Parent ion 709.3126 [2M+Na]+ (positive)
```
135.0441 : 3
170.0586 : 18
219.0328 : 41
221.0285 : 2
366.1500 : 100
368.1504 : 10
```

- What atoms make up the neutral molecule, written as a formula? C20H25NO2S
- Determine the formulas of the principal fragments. 366.1500 C20H25NNaO2S+, 219.0328 C9H10NNaO2S+, 170.0586 C9H9NNaO+
- Name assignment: 3-[(4-tert-butylphenyl)methanesulfinyl]-N-phenylpropanamide
- Identify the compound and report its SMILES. CC(C)(C)c1ccc(CS(=O)CCC(=O)Nc2ccccc2)cc1
- Which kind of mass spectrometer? Bruker timsTOF Pro 2
- CE: stepped 20/40/60 eV
- CCS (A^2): 267.0
